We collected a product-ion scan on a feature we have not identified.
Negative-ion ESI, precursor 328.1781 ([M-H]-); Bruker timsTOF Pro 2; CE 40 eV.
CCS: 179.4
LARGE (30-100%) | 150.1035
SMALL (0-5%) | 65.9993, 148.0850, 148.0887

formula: C17H23N5O2
smiles: O=C(c1c[nH]nc1C1CCOCC1)N1CCCC(c2ncc[nH]2)C1
